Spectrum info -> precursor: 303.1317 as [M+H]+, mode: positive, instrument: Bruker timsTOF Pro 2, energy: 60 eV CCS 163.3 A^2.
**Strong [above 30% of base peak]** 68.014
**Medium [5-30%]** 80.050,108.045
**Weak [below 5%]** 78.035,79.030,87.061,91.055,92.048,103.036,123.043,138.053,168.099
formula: C14H17F3N2O2
smiles: O=C(c1conc1C1CC1)N1CCCC(CC(F)(F)F)C1
